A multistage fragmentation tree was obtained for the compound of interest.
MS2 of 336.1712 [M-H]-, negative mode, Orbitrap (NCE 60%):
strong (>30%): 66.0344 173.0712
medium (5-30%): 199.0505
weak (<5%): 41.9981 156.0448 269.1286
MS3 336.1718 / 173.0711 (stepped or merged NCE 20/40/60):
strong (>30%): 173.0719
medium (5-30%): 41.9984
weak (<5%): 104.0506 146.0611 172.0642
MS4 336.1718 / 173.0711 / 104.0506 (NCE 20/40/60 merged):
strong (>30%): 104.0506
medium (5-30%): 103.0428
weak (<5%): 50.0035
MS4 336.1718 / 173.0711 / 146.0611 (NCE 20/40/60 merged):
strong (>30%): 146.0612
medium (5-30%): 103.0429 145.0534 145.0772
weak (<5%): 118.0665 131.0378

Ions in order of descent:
C20H22N3O2-, minus C10H13NO gives C10H9N2O-, minus C3H3NO gives C7H6N-
C20H22N3O2-, minus C10H13NO gives C10H9N2O-, minus CHN gives C9H8NO-
{"formula": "C20H23N3O2", "smiles": "Cc1cc(=O)[nH]c2cc(NC(=O)C(CC(C)C)n3cccc3)ccc12"}
